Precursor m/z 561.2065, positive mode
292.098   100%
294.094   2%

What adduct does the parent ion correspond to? [2M+Na]+
Composition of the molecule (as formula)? C13H19NO3S
Product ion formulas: 292.098 C13H19NNaO3S+
Instrument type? Bruker timsTOF Pro 2
Energy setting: 20 eV
Collision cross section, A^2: 242.1
